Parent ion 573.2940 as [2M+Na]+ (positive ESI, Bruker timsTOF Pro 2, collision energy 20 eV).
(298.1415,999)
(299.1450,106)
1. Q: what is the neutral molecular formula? C16H21NO3
2. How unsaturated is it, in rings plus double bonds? 7
